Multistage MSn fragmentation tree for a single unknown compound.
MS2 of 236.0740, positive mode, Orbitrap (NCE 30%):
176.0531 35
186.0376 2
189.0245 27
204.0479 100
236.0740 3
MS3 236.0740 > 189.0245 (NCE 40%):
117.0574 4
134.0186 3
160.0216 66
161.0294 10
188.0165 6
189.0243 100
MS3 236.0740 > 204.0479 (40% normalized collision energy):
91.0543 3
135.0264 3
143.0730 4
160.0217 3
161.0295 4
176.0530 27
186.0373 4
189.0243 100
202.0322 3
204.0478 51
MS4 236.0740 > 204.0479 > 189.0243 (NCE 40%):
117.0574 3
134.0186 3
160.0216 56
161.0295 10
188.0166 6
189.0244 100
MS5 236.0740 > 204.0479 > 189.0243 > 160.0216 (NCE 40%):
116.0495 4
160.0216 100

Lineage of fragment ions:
C12H14NO2S+ -(C2H7O)-> C10H7NOS+
C12H14NO2S+ -(CH4O)-> C11H10NOS+ -(CH3)-> C10H7NOS+ -(CHO)-> C9H6NS+
How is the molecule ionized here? [M+H]+
What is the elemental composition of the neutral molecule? C12H13NO2S
Elucidated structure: COC(=O)c1sccc1-n1c(C)ccc1C
